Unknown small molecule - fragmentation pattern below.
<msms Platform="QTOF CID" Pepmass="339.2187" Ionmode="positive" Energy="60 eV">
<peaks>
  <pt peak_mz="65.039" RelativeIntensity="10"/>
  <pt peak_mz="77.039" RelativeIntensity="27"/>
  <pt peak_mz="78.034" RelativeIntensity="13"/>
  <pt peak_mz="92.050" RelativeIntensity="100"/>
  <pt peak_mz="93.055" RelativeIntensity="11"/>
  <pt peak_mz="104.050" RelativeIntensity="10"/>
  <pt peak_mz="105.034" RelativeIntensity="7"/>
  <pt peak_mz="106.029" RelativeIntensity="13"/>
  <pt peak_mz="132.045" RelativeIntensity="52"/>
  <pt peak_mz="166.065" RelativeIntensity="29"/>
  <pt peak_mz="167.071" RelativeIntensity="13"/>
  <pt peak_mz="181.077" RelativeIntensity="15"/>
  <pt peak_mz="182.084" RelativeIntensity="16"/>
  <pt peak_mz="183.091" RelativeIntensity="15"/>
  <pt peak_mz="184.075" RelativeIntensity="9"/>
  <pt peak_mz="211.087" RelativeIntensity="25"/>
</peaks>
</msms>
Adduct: [M+H]+
Neutral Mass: 338.2107
Precursor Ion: C20H27N4O+
Fragments: 211.087 C13H11N2O+, 166.065 C12H8N+, 132.045 C8H6NO+, 92.050 C6H6N+, 77.039 C6H5+
Diagnostic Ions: 77.039 = phenyl
Formula: C20H26N4O
Rdbe: 10
Groups: amide; tertiary amine; aniline nitrogen; benzene ring; pyridine; piperazine
Smiles: CC(C)N1CCN(C(=O)c2ccccc2NCc2cccnc2)CC1
